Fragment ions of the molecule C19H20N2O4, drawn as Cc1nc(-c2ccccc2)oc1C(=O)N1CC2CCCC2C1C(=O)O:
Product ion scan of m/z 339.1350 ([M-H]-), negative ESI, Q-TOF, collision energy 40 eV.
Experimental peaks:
m/z	Intensity (%)
117.035	100
120.046	3
130.066	4
144.045	14
158.061	27
160.077	3
